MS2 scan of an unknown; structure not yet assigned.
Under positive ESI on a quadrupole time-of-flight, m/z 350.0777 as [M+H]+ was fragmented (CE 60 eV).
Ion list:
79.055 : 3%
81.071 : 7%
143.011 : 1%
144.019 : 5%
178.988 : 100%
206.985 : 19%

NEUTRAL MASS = 349.0693
FORMULA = C15H15ClF3NO3
RDBE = 7
GROUPS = carboxylic acid; amide; benzene ring; trifluoromethyl; aryl chloride
SMILES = O=C(NC1CCC(C(=O)O)CC1)c1cc(Cl)cc(C(F)(F)F)c1
